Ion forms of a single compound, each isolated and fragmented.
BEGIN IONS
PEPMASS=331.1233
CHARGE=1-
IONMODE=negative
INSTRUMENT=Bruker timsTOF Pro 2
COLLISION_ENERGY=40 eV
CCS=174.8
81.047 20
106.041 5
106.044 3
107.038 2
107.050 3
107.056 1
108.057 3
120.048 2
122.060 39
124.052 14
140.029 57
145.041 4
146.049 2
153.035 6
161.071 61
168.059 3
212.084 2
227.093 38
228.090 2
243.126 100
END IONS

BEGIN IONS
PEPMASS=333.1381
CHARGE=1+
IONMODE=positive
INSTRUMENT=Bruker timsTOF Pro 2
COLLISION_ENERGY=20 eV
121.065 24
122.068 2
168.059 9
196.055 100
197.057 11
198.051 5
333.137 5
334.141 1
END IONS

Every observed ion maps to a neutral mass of 332.1306 from 331.1233 as [M-H]-; 332.1308 from 333.1381 as [M+H]+.
Q: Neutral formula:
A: C16H20N4O2S
Q: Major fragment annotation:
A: from the [M+H]+ precursor, 196.055 C8H10N3OS+; 168.059 C7H10N3S+; 121.065 C8H9O+
Q: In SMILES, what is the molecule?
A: COc1ccc(CNC(=O)C(C)Sc2nc(C)cc(N)n2)cc1
